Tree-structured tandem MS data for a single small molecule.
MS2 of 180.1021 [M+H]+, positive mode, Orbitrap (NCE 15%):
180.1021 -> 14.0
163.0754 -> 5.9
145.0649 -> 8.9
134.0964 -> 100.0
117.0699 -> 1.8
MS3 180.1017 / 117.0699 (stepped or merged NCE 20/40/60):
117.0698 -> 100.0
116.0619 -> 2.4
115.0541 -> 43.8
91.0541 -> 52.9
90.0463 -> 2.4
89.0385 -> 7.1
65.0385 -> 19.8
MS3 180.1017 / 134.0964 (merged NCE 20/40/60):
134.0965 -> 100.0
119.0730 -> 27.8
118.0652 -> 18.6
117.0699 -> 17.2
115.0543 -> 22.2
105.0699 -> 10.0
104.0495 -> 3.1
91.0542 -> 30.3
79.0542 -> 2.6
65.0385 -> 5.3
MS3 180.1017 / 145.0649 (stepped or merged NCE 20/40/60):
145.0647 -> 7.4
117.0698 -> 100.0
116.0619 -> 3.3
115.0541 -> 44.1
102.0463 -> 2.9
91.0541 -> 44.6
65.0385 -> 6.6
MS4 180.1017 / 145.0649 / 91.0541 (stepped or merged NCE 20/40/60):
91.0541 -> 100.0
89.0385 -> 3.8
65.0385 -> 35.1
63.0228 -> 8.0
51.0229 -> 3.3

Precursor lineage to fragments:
C10H14NO2+, minus CH5NO2 gives C9H9+
C10H14NO2+, minus CH2O2 gives C9H12N+
C10H14NO2+, minus H5NO gives C10H9O+, minus C3H2O gives C7H7+
Question: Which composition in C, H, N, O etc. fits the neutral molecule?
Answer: C10H13NO2
Question: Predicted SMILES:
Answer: Cc1cccc(CC(N)C(=O)O)c1
Question: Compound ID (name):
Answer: 3-Methyl-L-phenylalanine
